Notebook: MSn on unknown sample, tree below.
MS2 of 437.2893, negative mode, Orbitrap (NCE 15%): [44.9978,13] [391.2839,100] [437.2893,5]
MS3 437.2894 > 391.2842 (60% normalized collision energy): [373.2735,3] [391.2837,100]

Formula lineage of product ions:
C25H41O6- -(CH2O2)-> C24H39O4-
{"adduct": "[M+HCOO]-", "formula": "C24H40O4", "class": "Steroids and steroid derivatives / Bile acids, alcohols and derivatives", "np_class": "Terpenoids > Steroids", "name": "Hyodeoxycholic acid", "smiles": "C1(C(C)CCC(=O)O)CCC2C3CC(O)C4CC(O)CCC4(C)C3CCC12C", "reported_from": "Mus musculus, Ginkgo biloba"}
